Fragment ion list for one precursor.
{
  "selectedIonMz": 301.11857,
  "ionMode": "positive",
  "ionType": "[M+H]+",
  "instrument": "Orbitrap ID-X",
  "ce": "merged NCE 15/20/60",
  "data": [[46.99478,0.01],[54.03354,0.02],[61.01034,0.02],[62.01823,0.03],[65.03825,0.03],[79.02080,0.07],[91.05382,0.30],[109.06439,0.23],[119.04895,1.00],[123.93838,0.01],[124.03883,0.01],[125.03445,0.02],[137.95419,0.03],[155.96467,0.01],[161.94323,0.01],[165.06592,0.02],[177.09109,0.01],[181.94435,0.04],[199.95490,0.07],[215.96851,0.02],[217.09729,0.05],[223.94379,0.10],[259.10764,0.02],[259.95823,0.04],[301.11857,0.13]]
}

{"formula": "C16H16N2O4", "smiles": "CC(=NNC(=O)c1cccc(C)c1)c1c(O)cc(C)oc1=O"}
